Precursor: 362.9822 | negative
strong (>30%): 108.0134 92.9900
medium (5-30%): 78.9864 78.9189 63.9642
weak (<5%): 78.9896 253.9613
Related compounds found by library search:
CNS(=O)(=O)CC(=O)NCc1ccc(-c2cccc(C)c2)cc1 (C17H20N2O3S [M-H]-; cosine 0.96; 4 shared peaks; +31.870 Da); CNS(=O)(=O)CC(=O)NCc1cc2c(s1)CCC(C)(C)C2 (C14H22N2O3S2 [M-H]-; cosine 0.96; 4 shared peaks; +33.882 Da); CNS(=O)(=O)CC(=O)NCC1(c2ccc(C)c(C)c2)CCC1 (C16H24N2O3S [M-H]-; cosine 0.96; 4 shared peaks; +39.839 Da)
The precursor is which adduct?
[M-H]-
Molecule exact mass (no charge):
363.9893
Candidate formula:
C12H14BrFN2O3S
Characteristic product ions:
78.9189 = bromide
What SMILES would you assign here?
CNS(=O)(=O)CC(=O)NC1CC1c1ccc(Br)c(F)c1
Instrument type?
Bruker timsTOF Pro 2
Energy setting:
40 eV
CCS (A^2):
179.7
